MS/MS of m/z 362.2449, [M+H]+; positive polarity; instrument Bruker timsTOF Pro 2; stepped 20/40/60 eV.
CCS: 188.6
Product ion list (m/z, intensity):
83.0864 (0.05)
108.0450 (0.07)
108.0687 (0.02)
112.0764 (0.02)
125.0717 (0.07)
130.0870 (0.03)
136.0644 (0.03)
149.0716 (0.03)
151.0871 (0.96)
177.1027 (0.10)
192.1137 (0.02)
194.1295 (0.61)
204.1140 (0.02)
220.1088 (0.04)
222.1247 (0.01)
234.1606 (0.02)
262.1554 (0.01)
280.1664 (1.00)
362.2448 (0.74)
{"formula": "C20H31N3O3", "smiles": "CCC(OC1CCCCC1)C(=O)N1CCN(c2cc(OC)ccn2)CC1", "name": "2-(cyclohexyloxy)-1-[4-(4-methoxypyridin-2-yl)piperazin-1-yl]butan-1-one"}
